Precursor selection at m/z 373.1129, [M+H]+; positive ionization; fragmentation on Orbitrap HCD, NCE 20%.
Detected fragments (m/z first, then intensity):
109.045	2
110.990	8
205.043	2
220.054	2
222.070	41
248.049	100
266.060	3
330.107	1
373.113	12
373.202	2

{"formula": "C18H17FN4O2S", "precursor_ion": "C18H18FN4O2S+", "fragments": "248.049 C11H10N3O2S+; 222.070 C10H12N3OS+", "smiles": "O=C(NCc1cccc(F)c1)N1CCC(c2noc(-c3cccs3)n2)C1"}
